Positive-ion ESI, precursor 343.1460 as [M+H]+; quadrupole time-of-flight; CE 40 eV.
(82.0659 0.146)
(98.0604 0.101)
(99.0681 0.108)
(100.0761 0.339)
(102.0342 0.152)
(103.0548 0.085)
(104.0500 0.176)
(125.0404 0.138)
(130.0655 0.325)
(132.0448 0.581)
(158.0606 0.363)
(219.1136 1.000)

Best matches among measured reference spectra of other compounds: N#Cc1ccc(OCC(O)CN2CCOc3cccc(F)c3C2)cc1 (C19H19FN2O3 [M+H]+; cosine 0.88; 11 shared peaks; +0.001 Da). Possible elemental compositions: C11H21ClF2N6O2 (+1.4 ppm), C19H19FN2O3 (+2.2 ppm), C15H18N8S (+3.5 ppm), C14H20ClFN6O (+4.7 ppm); 66 CHNOPSFCl formulas within 10 ppm. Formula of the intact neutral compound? C19H19FN2O3. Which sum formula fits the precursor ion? C19H20FN2O3+. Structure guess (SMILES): N#Cc1ccc(OCC(O)CN2CCOc3c(F)cccc3C2)cc1.
